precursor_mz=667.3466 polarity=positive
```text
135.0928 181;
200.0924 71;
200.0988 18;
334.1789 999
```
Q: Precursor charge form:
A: [2M+H]+
Q: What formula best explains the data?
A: C18H19N7
Q: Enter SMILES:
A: Cc1nnc2c3ccccc3c(NCc3cccnc3N(C)C)nn12
Q: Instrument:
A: Bruker timsTOF Pro 2
Q: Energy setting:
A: stepped 20/40/60 eV
Q: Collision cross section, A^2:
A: 284.9
